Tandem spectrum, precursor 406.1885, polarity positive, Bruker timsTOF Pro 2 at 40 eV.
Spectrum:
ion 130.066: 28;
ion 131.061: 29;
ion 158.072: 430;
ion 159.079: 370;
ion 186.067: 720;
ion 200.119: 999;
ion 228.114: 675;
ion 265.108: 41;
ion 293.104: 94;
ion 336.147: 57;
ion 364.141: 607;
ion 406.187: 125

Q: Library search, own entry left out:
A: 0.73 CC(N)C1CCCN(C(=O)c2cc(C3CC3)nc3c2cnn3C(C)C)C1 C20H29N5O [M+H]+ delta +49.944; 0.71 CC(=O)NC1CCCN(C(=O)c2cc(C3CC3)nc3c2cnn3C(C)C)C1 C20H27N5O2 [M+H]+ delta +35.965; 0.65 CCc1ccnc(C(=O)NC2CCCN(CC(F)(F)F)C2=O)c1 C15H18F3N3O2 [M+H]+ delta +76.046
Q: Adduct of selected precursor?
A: [M+H]+
Q: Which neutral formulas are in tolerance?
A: C16H33F2NO4S2 (-1.7 ppm), C22H23N5O3 (+2.8 ppm), C10H29FN9O3PS (-5.8 ppm); 106 CHNOPSFCl formulas within 10 ppm
Q: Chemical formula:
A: C22H23N5O3
Q: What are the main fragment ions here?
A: 364.141 C19H18N5O3+; 336.147 C18H18N5O2+; 293.104 C16H13N4O2+; 265.108 C15H13N4O+; 228.114 C13H14N3O+; 200.119 C12H14N3+; 186.067 C10H8N3O+; 158.072 C9H8N3+
Q: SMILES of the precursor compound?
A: CC(C)n1ncc2c(C(=O)N3CC(C(N)=O)Oc4ccccc43)cc(C3CC3)nc21
